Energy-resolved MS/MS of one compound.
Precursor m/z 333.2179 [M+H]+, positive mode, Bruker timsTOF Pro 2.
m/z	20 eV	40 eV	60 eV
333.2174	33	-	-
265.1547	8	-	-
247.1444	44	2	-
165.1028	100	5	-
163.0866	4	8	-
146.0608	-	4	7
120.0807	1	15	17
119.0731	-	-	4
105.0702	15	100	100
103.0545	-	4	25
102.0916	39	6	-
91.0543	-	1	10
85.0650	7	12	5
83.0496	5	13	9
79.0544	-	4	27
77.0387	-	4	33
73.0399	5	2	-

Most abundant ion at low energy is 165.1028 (C9H13N2O+); at high energy it is 105.0702 (C8H9+).
1. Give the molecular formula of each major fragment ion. 247.1444 C14H19N2O2+, 165.1028 C9H13N2O+, 120.0807 C8H10N+, 105.0702 C8H9+, 103.0545 C8H7+, 102.0916 C5H12NO+, 85.0650 C5H9O+, 83.0496 C5H7O+
2. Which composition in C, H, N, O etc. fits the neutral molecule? C19H28N2O3
3. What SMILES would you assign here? CC1(NC(=O)NCc2cccc(COC3CCCC3)c2)CCOC1
